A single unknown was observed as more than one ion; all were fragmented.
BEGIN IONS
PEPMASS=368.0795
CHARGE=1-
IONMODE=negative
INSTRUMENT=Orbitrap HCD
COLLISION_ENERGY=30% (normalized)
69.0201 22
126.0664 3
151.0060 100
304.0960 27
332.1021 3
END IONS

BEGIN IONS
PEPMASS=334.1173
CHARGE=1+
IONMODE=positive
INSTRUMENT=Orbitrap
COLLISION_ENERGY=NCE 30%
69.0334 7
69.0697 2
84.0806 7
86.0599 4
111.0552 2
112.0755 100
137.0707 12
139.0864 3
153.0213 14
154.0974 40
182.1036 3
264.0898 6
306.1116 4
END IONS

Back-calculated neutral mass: 333.1101 from 368.0795 as [M+Cl]-; 333.1100 from 334.1173 as [M+H]+.
Q: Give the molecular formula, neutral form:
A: C14H16ClN7O
Q: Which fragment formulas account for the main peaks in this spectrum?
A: from the [M+H]+ precursor, 264.0898 C13H15ClN3O+, 153.0213 C7H6ClN2+, 112.0755 C6H10NO+, 84.0806 C5H10N+, 69.0334 C4H5O+
Q: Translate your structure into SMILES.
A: c1cc2c(cc1Cl)ncn2CCNC(=O)CCCn1cnnn1
